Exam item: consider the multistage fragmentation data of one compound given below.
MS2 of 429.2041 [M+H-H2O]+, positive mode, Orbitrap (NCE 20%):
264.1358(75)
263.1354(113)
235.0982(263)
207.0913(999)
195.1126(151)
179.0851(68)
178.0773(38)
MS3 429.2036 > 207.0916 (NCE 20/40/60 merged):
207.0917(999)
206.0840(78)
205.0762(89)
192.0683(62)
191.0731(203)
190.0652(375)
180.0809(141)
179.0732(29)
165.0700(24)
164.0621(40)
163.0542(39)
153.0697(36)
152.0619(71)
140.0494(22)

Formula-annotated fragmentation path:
C24H25N6O2+ -(C10H14N4O2)-> C14H11N2+
formula	C24H26N6O3
class	Benzenoids > Benzene and substituted derivatives > Biphenyls and derivatives
name	Olmesartan
smiles	c1cccc(-c2ccc(Cn3c(CCC)nc(C(C)(C)O)c3C(=O)O)cc2)c1-c1nn[nH]n1
